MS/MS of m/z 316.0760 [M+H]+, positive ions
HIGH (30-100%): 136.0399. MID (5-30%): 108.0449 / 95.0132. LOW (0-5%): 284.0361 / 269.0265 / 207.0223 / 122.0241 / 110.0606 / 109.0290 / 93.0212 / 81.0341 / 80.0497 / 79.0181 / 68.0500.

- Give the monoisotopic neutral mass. 315.0678
- what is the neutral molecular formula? C15H13N3O3S
- Structure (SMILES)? COc1ccc(C(=O)Nc2nc3c(OC)cccc3s2)cn1
- Structure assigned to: 6-methoxy-N-(4-methoxy-1,3-benzothiazol-2-yl)pyridine-3-carboxamide
- Which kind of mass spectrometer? Bruker timsTOF Pro 2
- Energy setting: 40 eV
- CCS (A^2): 172.2
